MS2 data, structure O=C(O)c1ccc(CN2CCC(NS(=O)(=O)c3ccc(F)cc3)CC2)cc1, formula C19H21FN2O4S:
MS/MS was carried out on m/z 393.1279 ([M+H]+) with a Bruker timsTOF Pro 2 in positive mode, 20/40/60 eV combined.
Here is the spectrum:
77.039:4 107.049:44 135.044:100 218.118:54 393.129:74
CCS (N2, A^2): 191.3
